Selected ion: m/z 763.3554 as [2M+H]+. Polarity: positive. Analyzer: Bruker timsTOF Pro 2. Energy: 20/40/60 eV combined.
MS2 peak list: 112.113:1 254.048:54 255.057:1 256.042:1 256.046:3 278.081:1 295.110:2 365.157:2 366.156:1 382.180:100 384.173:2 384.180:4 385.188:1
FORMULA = C18H27N3O4S
FRAGMENTS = 382.180 C18H28N3O4S+, 254.048 C11H12NO4S+
SMILES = CC1(C)CN(S(=O)(=O)c2ccccc2C(=O)N2CCOCC2)CCC1N
